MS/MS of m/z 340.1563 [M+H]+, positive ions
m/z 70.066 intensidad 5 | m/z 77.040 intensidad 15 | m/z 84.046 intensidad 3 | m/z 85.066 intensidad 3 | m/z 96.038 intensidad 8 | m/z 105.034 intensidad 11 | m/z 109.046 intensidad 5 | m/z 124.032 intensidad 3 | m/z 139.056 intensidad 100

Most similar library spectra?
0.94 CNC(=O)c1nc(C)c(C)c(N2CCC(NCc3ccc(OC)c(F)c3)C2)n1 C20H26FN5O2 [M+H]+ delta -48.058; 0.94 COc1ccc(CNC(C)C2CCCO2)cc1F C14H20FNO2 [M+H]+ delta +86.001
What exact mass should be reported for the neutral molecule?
339.1482
Molecular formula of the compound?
C17H22FNO5
Elemental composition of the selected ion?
C17H23FNO5+
What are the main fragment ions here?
139.056 C8H8FO+; 109.046 C7H6F+; 96.038 C6H5F+; 70.066 C4H8N+
Which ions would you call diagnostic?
109.046 = fluorobenzyl
Compound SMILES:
COc1ccc(CC(=O)N(CCC(=O)O)C2CCOCC2)cc1F
Instrument:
Bruker timsTOF Pro 2
CE:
60 eV
CCS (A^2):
176.8
